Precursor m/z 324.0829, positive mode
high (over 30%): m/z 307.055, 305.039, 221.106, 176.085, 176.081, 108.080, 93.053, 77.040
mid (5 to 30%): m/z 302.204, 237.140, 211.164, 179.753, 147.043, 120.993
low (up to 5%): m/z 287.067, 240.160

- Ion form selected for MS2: [M+H]+
- What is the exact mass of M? 323.0762
- Best-fit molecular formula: C14H17N3O2S2
- List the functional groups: primary amine; sulfonamide; benzene ring; thiazole
- Suggested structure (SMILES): NC1(c2nc(-c3ccc(S(N)(=O)=O)cc3)cs2)CCCC1
- Exam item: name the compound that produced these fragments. 4-[2-(1-aminocyclopentyl)-1,3-thiazol-4-yl]benzene-1-sulfonamide
- MS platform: Bruker timsTOF Pro 2
- Which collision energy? 20/40/60 eV combined
- Collision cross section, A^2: 219.5
